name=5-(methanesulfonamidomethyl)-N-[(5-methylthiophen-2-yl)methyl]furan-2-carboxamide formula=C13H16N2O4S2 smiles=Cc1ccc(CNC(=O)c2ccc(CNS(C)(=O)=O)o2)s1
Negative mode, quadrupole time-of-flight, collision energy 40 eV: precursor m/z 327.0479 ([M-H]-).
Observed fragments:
| m/z | rel. int. | ion |
|---|---|---|
| 63.9633 | 10 | O2S- |
| 78.9737 | 14 | HNO2S- |
| 78.9863 | 29 | CH3O2S- |
| 93.9970 | 100 | CH4NO2S- |
| 96.0466 | 4 | C5H6NO- |
| 97.0116 | 9 | C5H5S- |
| 109.0168 | 34 |  |
| 110.0248 | 21 | C5H4NO2- |
| 146.0275 | 5 | C5H8NO2S- |
| 220.0440 | 4 | C11H10NO2S- |
CCS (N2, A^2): 180.3
